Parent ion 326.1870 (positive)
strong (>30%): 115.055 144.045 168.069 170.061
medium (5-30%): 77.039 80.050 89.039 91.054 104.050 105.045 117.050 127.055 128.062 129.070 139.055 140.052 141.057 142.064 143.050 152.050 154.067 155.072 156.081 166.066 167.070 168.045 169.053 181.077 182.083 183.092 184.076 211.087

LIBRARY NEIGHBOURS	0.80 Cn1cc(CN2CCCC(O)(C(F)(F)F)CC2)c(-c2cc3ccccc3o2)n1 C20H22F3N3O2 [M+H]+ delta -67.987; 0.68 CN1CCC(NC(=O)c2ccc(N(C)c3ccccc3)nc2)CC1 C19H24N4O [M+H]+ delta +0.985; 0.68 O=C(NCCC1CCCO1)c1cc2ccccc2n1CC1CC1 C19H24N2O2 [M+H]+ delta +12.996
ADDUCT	[M+H]+
NEUTRAL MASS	325.1790
FORMULA	C19H23N3O2
FRAGMENTS	211.087 C13H11N2O+, 183.092 C12H11N2+, 182.083 C12H10N2+, 168.069 C11H8N2+, 168.045 C11H6NO+, 105.045 C6H5N2+, 89.039 C7H5+, 80.050 C5H6N+
RDBE	10
SMILES	COC1CC(N(C)Cc2cn(C)nc2-c2cc3ccccc3o2)C1
INSTRUMENT	Bruker timsTOF Pro 2
COLLISION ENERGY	60 eV
CCS	174.9
